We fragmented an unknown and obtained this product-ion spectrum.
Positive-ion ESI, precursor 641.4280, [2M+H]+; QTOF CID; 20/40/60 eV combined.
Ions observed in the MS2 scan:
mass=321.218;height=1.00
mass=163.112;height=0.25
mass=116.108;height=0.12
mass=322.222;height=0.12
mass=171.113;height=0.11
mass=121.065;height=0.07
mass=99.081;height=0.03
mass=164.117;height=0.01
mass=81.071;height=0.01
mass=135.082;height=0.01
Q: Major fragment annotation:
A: 321.218 C18H29N2O3+; 171.113 C8H15N2O2+; 163.112 C11H15O+; 121.065 C8H9O+; 116.108 C6H14NO+
Q: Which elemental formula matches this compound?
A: C18H28N2O3
Q: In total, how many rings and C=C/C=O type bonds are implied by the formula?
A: 6
Q: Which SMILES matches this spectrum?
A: CCCOc1ccc(CNC(=O)NC2CCCOCC2)c(C)c1
